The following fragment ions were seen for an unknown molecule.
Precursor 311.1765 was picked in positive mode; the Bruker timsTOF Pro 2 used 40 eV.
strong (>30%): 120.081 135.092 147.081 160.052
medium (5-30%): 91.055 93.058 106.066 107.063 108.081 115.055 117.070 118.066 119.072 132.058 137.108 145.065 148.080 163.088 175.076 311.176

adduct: [M+H]+
formula: C19H22N2O2
smiles: CCc1cnccc1CNC(=O)C1CC1c1ccccc1OC
